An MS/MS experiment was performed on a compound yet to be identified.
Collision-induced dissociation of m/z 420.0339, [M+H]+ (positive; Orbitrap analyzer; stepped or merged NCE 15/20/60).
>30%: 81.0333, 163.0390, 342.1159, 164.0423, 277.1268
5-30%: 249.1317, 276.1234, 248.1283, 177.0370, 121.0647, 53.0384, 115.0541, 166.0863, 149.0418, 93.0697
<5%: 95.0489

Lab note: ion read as [M+H]+, so M = 420.0339 - 1.0073 = 419.0266 Da.
136 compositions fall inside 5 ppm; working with C16H18ClNO6S2 (+0.5 ppm; RDBE 8).
Formulas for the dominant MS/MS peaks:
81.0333 C5H5O+, loss of C11H14ClNO5S2
53.0384 C4H5+, loss of C12H14ClNO6S2
Product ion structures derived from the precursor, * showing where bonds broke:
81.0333 *Cc1ccco1
What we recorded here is 1-((3-chloro-4-methoxyphenyl)sulfonyl)-3-((furan-2-ylmethyl)sulfonyl)pyrrolidine, with formula C16H18ClNO6S2 and SMILES S(=O)(=O)(Cc1ccco1)C1CCN(S(=O)(=O)c2ccc(OC)c(Cl)c2)C1.
